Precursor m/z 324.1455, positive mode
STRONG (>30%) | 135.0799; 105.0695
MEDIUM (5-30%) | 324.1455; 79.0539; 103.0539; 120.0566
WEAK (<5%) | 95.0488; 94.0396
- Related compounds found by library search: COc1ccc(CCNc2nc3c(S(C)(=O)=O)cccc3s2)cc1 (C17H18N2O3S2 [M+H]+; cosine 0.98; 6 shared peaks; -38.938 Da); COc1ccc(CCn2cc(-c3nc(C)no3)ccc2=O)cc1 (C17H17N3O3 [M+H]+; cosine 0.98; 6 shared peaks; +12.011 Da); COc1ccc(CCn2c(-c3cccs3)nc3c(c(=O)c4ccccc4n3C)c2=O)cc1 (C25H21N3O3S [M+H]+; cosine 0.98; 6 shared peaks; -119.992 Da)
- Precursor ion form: [M+H]+
- Molecular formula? C17H17N5O2
- Formula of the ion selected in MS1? C17H18N5O2+
- Name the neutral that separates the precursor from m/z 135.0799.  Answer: C8H7N5O
- Translate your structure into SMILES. c1ccc(CCNC(=O)c2ccc(-n3cccn3)nn2)c(OC)c1
- Instrument: Orbitrap ID-X
- Which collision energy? merged NCE 20/30/60
